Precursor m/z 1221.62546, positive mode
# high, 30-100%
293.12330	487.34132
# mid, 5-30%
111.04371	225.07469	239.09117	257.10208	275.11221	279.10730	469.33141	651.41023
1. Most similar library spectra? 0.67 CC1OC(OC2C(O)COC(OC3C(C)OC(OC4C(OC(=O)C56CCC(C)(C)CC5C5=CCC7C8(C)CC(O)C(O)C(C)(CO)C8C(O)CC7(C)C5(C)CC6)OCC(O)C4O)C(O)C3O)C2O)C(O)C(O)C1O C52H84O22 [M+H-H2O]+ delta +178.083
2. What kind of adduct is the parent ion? [M+H]+
3. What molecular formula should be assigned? C59H96O26
4. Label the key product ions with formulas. 293.12330 C12H21O8+; 257.10208 C12H17O6+; 239.09117 C12H15O5+
5. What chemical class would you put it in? Prenol lipids / Terpene glycosides
6. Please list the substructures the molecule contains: ester, alcohol, glycoside
7. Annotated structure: CC1OC(OC2C(O)COC(OC3C(C)OC(OC4C(OC(=O)C56CCC(C)(C)CC5C5=CCC7C8(C)CC(O)C(OC9OC(C)C(O)C(O)C9O)C(C)(CO)C8CCC7(C)C5(C)CC6O)OC(C)C(O)C4O)C(O)C3O)C2O)C(O)C(O)C1O
8. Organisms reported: Bellis perennis, Aster bellidiastrum
9. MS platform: Orbitrap ID-X
10. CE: 15% (normalized)
